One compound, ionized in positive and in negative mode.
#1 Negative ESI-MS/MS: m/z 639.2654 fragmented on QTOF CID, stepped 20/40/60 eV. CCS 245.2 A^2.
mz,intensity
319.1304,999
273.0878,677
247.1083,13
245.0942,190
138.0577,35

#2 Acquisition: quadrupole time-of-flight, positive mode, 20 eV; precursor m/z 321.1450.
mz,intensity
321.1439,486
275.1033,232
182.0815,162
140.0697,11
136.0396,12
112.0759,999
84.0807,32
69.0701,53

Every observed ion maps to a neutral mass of 320.1363 from 639.2654 as [2M-H]-, 320.1377 from 321.1450 as [M+H]+.
formula: C16H20N2O5
fragments: from the [2M-H]- precursor, 319.1304 C16H19N2O5-, 273.0878 C14H13N2O4-, 245.0942 C13H13N2O3-, 138.0577 C7H8NO2-
smiles: CCOC(=O)c1cc(NC(=O)C2CCCCC(=O)N2)ccc1O
